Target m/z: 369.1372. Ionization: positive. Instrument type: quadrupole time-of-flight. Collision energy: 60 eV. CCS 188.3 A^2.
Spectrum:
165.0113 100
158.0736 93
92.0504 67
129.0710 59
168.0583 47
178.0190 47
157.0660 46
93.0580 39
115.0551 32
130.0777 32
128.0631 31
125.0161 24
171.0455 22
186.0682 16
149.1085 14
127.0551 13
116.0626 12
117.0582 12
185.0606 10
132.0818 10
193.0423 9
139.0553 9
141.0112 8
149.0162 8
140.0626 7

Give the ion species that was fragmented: [M+H]+. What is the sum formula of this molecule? C21H21ClN2O2. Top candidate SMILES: O=C(C1CC12CCOc1ccc(Cl)cc12)N(Cc1ccccn1)C1CC1.
